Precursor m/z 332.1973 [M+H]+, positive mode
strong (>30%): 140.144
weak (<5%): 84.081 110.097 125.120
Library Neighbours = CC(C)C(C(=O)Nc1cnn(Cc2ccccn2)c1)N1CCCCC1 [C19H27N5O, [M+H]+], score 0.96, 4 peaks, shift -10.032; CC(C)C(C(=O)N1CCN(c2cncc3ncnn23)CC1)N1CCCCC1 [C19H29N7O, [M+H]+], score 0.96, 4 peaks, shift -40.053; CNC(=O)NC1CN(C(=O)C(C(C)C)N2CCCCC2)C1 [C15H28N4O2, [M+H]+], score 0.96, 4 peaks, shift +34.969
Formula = C18H25N3O3
Smiles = CC(C)C(C(=O)Nc1ccc2c(c1)NC(=O)CO2)N1CCCCC1
Name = 3-methyl-N-(3-oxo-3,4-dihydro-2H-1,4-benzoxazin-6-yl)-2-(piperidin-1-yl)butanamide
Instrument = Bruker timsTOF Pro 2
Collision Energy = 40 eV
Ccs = 187.2
